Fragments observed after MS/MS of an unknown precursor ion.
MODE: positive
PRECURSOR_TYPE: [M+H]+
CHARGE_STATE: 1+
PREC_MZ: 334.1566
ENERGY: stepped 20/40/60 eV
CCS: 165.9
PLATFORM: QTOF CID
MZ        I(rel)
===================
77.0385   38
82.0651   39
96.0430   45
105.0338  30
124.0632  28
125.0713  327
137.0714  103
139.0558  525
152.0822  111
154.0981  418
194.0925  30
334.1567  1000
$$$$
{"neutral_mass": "333.1489", "precursor_ion": "C17H21FN3O3+", "fragments": "152.0822 C7H10N3O+, 139.0558 C8H8FO+, 137.0714 C7H9N2O+, 125.0713 C6H9N2O+, 96.0430 C5H6NO+", "diagnostic_ions": "77.0385 = phenyl", "formula": "C17H20FN3O3", "smiles": "n1(C)nc(O)c2c1CN(C(=O)CCc1ccc(OC)c(F)c1)CC2", "name": "3-(3-fluoro-4-methoxyphenyl)-1-{3-hydroxy-1-methyl-1H,4H,5H,6H,7H-pyrazolo[3,4-c]pyridin-6-yl}propan-1-one"}
